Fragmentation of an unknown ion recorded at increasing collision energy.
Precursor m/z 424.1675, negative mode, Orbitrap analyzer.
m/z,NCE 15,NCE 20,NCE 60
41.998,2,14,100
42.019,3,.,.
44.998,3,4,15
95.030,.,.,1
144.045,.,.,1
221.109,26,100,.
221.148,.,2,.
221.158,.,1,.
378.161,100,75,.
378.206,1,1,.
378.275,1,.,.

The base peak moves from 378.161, C22H21FN3O2-, at the lowest energy to 41.998, CNO-, at the highest.
ADDUCT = [M+HCOO]-
FRAGMENTS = 378.161 C22H21FN3O2-; 41.998 CNO-
FORMULA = C22H22FN3O2
SMILES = O=C(NCc1c[nH]c(=O)c2ccccc12)N1CCCCC1c1ccc(F)cc1
